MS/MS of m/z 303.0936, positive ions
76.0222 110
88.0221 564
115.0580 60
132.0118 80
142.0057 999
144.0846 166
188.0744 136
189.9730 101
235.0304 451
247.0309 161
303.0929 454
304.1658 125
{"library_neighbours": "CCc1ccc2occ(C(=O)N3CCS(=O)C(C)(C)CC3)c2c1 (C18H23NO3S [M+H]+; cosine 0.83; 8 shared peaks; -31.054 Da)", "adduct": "[M+H]+", "formula": "C13H19ClN2O2S", "fragments": "247.0309 C9H12ClN2O2S+; 235.0304 C8H12ClN2O2S+; 188.0744 C8H14NO2S+; 144.0846 C7H14NS+; 142.0057 C6H5ClNO+; 132.0118 C4H6NO2S+; 88.0221 C3H6NS+; 76.0222 C2H6NS+", "groups": "amide; aryl chloride", "name": "4-(4-chloro-1-methyl-1H-pyrrole-2-carbonyl)-7,7-dimethyl-1lambda4,4-thiazepan-1-one", "smiles": "Cn1cc(Cl)cc1C(=O)N1CCS(=O)C(C)(C)CC1", "instrument": "Bruker timsTOF Pro 2", "collision_energy": "20 eV", "ccs": "164.6"}
